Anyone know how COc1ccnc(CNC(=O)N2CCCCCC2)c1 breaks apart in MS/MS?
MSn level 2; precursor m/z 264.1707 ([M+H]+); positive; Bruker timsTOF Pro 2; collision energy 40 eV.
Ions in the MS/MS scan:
mz = [122.061,165.067,100.113,92.050,140.071,126.092,98.097]
intensity = [100,38,7,5,4,3,3]
annotation = ["C7H8NO+","C8H9N2O2+","C6H14N+","C6H6N+","","C7H12NO+","C6H12N+"]
CCS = 164.0
